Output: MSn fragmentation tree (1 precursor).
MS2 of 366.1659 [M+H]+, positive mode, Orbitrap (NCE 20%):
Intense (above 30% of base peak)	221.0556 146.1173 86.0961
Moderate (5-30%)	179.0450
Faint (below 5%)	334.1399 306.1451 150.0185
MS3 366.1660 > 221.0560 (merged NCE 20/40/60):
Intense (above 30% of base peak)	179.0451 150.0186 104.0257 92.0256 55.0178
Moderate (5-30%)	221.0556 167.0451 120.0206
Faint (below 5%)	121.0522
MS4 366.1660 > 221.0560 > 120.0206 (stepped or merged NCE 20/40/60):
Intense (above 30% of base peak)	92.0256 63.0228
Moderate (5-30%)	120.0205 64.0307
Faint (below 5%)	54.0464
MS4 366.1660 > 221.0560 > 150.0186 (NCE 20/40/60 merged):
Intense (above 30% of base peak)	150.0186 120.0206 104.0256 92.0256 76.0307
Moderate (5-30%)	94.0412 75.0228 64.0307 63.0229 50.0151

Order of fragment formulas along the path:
C17H24N3O6+ -(C7H15NO2)-> C10H9N2O4+ -(C3H5N2O2)-> C7H4O2+
C17H24N3O6+ -(C7H15NO2)-> C10H9N2O4+ -(C3H5NO)-> C7H4NO3+
Formula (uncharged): C17H23N3O6
Output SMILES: COC(=O)C(CC(C)C)NC(=O)CCNC(=O)c1ccc([N+](=O)[O-])cc1
